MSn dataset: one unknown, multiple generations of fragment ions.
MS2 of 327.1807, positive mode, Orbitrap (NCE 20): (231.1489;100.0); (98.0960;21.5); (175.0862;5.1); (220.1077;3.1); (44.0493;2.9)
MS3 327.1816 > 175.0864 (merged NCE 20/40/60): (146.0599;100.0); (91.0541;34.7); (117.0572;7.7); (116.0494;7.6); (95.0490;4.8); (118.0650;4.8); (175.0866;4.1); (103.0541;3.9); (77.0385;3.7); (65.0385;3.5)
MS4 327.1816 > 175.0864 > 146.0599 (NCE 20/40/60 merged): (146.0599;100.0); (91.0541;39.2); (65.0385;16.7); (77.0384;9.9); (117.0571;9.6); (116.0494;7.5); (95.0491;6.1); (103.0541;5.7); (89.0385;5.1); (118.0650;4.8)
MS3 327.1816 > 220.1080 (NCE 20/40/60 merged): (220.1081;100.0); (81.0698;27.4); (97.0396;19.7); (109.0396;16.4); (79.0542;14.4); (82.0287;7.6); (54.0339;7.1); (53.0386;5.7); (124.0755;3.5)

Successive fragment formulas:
C18H23N4O2+ -(C8H12N2O)-> C10H11N2O+ -(CH3N)-> C9H8NO+
C18H23N4O2+ -(C7H9N)-> C11H14N3O2+
ADDUCT: [M+H]+
FORMULA: C18H22N4O2
SMILES: Cc1ccc(NC(=O)N2CCCC(COc3ncccn3)C2)cc1
